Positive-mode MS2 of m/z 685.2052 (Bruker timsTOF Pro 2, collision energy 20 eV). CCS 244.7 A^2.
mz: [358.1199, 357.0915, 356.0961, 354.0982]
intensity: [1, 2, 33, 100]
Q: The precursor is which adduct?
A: [2M+Na]+
Q: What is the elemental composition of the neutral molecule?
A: C17H18ClN3O2
